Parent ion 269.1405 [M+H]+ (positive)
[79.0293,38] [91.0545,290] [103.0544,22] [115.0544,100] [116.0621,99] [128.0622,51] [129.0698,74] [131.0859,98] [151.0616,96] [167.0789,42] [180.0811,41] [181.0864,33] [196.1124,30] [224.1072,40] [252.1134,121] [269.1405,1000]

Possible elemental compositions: C15H16N4O (+3.0 ppm), C11H21FO6 (+3.8 ppm), C11H24O5S (-4.6 ppm), C11H22ClFN2O2 (-8.1 ppm); 19 CHNOPSFCl formulas within 10 ppm. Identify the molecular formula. C15H16N4O. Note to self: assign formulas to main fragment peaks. 252.1134 C15H14N3O+, 151.0616 C6H7N4O+, 131.0859 C10H11+, 129.0698 C10H9+, 128.0622 C10H8+, 116.0621 C9H8+, 115.0544 C9H7+, 91.0545 C7H7+. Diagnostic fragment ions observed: 91.0545 = benzyl/tropylium. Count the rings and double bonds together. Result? 10. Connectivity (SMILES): NC(=O)c1ccc(N2CCc3ccccc3CC2)nn1. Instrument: Bruker timsTOF Pro 2. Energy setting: 20/40/60 eV combined. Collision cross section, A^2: 160.3.
